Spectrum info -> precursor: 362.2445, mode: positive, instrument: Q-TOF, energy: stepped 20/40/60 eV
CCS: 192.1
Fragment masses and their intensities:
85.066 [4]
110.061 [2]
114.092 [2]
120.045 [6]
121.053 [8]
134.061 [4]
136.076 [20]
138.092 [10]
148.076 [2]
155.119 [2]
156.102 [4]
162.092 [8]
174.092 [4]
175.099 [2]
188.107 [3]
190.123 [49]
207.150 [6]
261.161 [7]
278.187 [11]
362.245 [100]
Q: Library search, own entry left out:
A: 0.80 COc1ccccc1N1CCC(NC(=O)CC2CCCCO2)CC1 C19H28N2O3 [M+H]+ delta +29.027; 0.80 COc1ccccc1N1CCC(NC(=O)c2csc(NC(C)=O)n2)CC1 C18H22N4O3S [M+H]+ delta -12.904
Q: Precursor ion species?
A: [M+H]+
Q: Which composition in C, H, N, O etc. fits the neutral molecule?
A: C20H31N3O3
Q: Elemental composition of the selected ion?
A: C20H32N3O3+
Q: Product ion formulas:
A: 278.187 C15H24N3O2+; 190.123 C12H16NO+; 136.076 C8H10NO+
Q: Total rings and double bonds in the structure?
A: 7
Q: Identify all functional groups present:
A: amide, methoxy, aniline nitrogen, benzene ring, piperidine
Q: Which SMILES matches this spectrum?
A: C(C)(C)CC(=O)NCCC(=O)NC1CCN(c2ccccc2OC)CC1
